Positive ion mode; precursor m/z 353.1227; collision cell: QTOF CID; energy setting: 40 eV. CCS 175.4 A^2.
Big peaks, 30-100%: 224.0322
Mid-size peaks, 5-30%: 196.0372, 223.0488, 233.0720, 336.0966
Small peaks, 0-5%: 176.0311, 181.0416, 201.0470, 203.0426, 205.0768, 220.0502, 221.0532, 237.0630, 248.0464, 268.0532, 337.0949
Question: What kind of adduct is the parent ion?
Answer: [M+H]+
Question: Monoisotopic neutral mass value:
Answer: 352.1147
Question: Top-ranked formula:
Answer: C16H15F3N4O2
Question: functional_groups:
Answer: amide; urea; benzene ring; pyridine; pyrrolidine; trifluoromethyl
Question: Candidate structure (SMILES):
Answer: NC(=O)N1CCC(NC(=O)c2cnc3ccccc3c2C(F)(F)F)C1
